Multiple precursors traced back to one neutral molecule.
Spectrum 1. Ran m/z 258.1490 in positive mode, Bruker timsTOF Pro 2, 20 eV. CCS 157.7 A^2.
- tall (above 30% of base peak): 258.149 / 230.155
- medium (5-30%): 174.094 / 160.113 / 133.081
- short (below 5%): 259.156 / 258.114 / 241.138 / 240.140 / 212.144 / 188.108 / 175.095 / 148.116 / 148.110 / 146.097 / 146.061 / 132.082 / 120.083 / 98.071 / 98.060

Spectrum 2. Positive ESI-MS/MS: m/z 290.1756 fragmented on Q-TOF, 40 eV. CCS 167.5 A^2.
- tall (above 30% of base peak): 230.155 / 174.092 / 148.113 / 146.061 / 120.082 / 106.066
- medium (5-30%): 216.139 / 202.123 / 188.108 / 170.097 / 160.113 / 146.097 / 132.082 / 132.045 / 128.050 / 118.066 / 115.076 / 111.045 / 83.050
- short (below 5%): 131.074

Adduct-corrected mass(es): 289.1679 from 258.1490 as [M+H-CH3OH]+; 289.1683 from 290.1756 as [M+H]+.
formula: C17H23NO3
fragments: from the [M+H-CH3OH]+ precursor, 240.140 C16H18NO+; 230.155 C15H20NO+; 174.094 C11H12NO+; 160.113 C11H14N+; 98.060 C5H8NO+
smiles: COC(=O)CCCCC(=O)N1CCC(C)c2ccccc21
